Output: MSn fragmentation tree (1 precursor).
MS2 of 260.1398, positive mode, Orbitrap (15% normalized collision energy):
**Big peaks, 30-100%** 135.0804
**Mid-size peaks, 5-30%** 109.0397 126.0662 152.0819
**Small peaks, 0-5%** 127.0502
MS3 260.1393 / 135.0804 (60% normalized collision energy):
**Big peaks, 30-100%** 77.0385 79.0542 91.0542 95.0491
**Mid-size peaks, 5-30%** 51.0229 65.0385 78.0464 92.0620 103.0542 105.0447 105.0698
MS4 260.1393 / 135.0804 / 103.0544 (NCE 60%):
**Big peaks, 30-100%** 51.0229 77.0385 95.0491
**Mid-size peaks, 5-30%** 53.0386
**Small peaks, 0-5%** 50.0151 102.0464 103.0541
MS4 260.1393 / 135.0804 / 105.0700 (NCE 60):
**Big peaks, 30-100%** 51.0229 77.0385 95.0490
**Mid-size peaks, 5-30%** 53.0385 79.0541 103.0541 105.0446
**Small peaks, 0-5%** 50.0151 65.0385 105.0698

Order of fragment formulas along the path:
C14H18N3O2+, minus C5H7N3O gives C9H11O+, minus CH4O gives C8H7+
C14H18N3O2+, minus C5H7N3O gives C9H11O+, minus CH2O gives C8H9+
- Precursor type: [M+H]+
- Proposed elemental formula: C14H17N3O2
- Structure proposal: COc1ccc(C(C)NC(=O)c2ccn(C)n2)cc1
